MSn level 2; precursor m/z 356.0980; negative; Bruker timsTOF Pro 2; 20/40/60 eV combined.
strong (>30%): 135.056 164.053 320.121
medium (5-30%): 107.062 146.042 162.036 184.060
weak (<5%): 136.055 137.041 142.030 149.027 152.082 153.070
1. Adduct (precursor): [M+Cl]-
2. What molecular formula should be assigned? C16H17F2N3O2
3. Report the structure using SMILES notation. O=C(CCc1cc(F)ccc1F)NC1(c2ncc[nH]2)CCOC1
